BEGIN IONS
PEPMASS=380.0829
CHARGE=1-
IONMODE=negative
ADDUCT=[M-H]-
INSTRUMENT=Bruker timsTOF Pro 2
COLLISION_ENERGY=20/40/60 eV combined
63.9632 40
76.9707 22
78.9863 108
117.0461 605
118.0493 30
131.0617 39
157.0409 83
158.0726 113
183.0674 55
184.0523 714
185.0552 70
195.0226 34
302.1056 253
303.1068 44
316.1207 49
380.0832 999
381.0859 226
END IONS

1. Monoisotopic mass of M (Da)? 381.0896
2. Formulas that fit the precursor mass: C11H21F2NO9S (-0.9 ppm), C16H9F2N9O (+1.0 ppm), C18H21ClNO4P (+1.3 ppm), C18H15N5O3S (+1.6 ppm), C12H15ClF3N7O2 (-6.8 ppm); 148 CHNOPSFCl formulas within 10 ppm
3. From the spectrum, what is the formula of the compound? C18H15N5O3S
4. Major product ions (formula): 302.1056 C17H12N5O-, 184.0523 C10H6N3O-, 158.0726 C9H8N3-, 117.0461 C7H5N2-, 78.9863 CH3O2S-
5. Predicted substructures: amide, sulfone, benzene ring, pyridine, imidazole, pyrazole
6. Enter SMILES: c1(-c2cn[nH]c2)cccc(NC(=O)c2nc(S(C)(=O)=O)n3ccccc23)c1
